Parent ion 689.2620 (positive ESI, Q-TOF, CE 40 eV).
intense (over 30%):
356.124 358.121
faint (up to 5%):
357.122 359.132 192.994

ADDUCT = [2M+Na]+
NEUTRAL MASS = 333.1356
FORMULA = C16H20ClN5O
